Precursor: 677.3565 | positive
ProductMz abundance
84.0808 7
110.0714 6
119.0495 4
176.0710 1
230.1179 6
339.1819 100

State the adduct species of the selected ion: [2M+H]+. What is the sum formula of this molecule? C19H22N4O2. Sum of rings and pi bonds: 11. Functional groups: amide; benzene ring; piperidine. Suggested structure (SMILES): CN(c1cccnn1)C1CCN(C(=O)C2Cc3ccccc3O2)CC1. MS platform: Bruker timsTOF Pro 2. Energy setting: 20/40/60 eV combined. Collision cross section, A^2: 246.8.
